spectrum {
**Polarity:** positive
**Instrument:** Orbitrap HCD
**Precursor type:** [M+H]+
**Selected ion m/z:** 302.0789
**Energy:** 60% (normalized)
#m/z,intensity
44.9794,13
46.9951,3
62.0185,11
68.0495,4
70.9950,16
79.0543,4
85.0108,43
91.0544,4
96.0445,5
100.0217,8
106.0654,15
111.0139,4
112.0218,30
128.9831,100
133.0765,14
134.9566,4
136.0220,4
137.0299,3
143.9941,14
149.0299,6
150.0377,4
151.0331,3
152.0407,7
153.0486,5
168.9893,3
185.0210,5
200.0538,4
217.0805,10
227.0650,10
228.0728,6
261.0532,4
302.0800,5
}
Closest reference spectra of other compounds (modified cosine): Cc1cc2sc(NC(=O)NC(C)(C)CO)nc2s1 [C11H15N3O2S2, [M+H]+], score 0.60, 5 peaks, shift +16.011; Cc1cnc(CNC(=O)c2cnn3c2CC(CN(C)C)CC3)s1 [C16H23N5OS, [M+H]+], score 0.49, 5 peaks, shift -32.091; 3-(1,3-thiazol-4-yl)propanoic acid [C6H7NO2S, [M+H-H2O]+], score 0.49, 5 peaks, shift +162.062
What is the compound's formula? C15H15N3S2
Annotate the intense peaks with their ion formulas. 112.0218 C5H6NS+; 106.0654 C7H8N+; 100.0217 C4H6NS+
Ring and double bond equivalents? 10
Propose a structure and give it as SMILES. Cc1ccc(Nc2nc(-c3sc(C)nc3C)cs2)cc1
